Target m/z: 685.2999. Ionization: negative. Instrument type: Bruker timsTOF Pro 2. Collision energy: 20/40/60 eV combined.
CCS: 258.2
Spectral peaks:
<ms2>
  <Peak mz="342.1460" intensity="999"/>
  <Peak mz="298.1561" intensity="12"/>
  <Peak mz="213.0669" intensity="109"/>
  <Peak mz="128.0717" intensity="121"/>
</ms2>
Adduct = [2M-H]-
Neutral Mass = 343.1532
Formula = C18H21N3O4
Smiles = CN(CC(=O)N1CCC(C(=O)O)CC1)C(=O)c1cccc(CC#N)c1
